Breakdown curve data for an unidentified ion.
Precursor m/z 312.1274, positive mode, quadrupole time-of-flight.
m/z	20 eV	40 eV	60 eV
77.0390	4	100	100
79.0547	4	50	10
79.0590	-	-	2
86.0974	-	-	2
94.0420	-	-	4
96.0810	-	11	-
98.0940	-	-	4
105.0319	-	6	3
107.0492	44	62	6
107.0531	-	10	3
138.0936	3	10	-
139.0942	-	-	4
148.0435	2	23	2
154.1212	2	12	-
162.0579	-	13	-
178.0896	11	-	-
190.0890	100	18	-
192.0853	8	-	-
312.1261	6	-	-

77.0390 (C6H5+) becomes the base peak at high energy, while 190.0890 (C8H16NO2S+) holds that role at low energy.
{"adduct": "[M+H]+", "fragments": "190.0890 C8H16NO2S+, 178.0896 C7H16NO2S+, 162.0579 C6H12NO2S+, 154.1212 C9H16NO+, 148.0435 C5H10NO2S+, 107.0492 C7H7O+, 96.0810 C6H10N+, 79.0547 C6H7+", "formula": "C15H21NO4S", "smiles": "CCCN(C(=O)COc1ccccc1)C1CCS(=O)(=O)C1", "name": "N-(1,1-dioxo-1lambda6-thiolan-3-yl)-2-phenoxy-N-propylacetamide"}
